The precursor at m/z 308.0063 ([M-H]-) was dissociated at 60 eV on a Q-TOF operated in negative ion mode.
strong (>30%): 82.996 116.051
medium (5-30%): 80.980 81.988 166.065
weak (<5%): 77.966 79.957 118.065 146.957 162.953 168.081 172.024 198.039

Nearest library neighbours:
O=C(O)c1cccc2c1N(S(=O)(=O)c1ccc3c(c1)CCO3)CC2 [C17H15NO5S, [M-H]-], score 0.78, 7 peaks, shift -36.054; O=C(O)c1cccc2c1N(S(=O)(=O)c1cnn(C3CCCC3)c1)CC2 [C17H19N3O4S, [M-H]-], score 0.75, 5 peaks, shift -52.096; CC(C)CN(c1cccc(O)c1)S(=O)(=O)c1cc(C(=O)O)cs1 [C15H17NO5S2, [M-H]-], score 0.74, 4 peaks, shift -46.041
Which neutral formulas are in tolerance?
C13H11NO4S2 (+2.0 ppm), C15H10Cl2FNO (+4.0 ppm), C11H8N3O6P (-4.8 ppm), C10H9F2NO6S (+5.5 ppm); 70 CHNOPSFCl formulas within 10 ppm
Composition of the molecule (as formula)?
C13H11NO4S2
If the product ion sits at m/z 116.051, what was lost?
C5H4O4S2
Canonical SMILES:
O=C(O)c1cccc2c1N(S(=O)(=O)c1ccsc1)CC2
